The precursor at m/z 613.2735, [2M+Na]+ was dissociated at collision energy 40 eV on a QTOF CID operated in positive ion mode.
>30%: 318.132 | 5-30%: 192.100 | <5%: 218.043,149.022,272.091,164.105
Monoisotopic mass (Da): 295.1420
Anyone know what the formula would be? C15H21NO5
Which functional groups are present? carboxylic acid; amide; furan
Structure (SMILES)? c1(C(=O)NC2(C(=O)O)CC(OCC)C2(C)C)coc(C)c1
